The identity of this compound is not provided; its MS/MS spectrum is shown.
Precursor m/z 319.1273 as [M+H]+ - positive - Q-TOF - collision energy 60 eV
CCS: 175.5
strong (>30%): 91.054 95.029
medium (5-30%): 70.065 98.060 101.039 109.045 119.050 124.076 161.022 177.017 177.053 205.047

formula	C14H17F3N2O3
smiles	FC(F)(F)Oc1ccc(OCCN2CCNC(=O)CC2)cc1
name	1-{2-[4-(trifluoromethoxy)phenoxy]ethyl}-1,4-diazepan-5-one
